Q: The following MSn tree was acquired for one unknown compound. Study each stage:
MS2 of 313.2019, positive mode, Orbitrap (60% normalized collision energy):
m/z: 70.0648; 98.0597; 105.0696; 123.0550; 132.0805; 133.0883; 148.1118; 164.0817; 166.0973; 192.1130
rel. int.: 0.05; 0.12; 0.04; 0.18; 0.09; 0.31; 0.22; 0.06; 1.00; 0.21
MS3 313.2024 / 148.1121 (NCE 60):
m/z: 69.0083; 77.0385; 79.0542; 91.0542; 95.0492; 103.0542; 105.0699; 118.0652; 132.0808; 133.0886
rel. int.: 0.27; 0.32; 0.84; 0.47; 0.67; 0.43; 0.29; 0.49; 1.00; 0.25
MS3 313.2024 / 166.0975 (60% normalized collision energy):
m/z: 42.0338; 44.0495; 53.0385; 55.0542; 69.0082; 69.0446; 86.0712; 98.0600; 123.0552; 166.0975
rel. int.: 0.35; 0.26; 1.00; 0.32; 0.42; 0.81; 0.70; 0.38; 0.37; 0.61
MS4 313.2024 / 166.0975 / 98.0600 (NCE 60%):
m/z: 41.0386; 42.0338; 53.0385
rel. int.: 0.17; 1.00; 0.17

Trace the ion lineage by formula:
C18H25N4O+, minus C8H11N3O gives C10H14N+
C18H25N4O+, minus C10H13N gives C8H12N3O+
ADDUCT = [M+H]+
FORMULA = C18H24N4O
SMILES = c1cc(C)c(N2CCN(c3nc(=O)c(C)c(C)[nH]3)CC2)cc1C
